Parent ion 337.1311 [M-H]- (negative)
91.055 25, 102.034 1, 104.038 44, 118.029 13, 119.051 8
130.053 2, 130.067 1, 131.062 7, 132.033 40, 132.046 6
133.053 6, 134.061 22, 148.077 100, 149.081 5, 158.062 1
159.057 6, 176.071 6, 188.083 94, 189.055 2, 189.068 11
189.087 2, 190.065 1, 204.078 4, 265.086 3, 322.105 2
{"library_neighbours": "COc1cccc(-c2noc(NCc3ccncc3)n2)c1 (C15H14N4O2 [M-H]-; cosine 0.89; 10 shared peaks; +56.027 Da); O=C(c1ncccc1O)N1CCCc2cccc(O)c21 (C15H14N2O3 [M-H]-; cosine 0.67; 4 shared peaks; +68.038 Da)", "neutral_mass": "338.1379", "formula": "C18H18N4O3", "groups": "amide; methoxy; benzene ring", "smiles": "CNC(=O)c1ccc(CNc2nc(-c3cccc(OC)c3)no2)cc1", "instrument": "Bruker timsTOF Pro 2", "collision_energy": "40 eV", "ccs": "192.4"}
